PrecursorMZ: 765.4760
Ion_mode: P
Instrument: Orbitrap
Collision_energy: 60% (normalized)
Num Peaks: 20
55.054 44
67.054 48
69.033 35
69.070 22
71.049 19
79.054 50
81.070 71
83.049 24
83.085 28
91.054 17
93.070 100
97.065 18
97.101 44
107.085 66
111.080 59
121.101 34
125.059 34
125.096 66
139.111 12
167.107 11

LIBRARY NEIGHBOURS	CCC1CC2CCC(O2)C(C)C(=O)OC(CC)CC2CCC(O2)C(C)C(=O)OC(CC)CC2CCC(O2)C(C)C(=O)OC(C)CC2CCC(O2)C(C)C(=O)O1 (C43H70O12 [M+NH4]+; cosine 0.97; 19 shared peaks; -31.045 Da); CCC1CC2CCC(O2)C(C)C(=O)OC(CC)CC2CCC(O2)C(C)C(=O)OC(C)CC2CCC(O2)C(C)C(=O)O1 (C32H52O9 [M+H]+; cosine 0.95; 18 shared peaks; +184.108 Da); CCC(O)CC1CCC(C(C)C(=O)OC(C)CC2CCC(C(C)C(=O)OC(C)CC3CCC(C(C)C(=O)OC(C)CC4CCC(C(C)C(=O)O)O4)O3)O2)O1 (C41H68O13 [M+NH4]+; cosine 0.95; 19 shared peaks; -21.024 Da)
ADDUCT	[M+H]+
FORMULA	C42H68O12
CLASS	Phenylpropanoids and polyketides / Macrolides and analogues
NP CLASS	Polyketides / Polyethers
SMILES	CCC1CC2CCC(O2)C(C)C(=O)OC(C)CC2CCC(O2)C(C)C(=O)OC(CC)CC2CCC(O2)C(C)C(=O)OC(C)CC2CCC(O2)C(C)C(=O)O1
NAME	Dinactin
MAIN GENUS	Streptomyces
